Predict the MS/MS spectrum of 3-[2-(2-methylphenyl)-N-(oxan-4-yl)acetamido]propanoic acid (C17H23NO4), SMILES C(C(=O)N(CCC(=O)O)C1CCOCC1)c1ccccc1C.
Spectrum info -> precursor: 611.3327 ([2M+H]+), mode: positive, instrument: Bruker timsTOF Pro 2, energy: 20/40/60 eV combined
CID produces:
70.065 (2) [C4H8N+], 102.054 (8) [C4H8NO2+], 105.070 (17) [C8H9+], 114.093 (4) [C6H12NO+], 174.113 (44) [C8H16NO3+], 204.100 (3), 288.158 (4) [C17H22NO3+], 306.171 (100) [C17H24NO4+]
